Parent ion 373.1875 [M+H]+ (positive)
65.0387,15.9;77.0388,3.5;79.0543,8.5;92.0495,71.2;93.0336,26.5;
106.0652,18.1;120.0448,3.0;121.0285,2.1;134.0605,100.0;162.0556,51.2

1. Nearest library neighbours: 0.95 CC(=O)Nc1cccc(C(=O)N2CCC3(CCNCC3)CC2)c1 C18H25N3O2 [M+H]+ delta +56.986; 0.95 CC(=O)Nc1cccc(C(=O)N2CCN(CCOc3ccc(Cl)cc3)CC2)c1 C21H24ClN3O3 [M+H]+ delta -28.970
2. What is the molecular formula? C19H24N4O4
3. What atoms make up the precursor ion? C19H25N4O4+
4. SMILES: COCc1nc(C2CCCCCN2C(=O)c2cccc(NC(C)=O)c2)no1
5. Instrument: Bruker timsTOF Pro 2
6. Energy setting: 60 eV
7. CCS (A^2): 189.1
